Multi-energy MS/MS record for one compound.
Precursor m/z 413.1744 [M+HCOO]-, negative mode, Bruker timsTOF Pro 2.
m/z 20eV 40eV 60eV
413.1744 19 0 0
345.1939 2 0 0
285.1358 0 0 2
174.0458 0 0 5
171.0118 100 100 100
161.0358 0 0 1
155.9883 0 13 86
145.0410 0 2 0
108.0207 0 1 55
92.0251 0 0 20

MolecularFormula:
C18H28N2O4S
Annotated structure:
CC1CCCN(C(=O)CCCOc2ccc(S(C)(=O)=O)cc2)C1CN
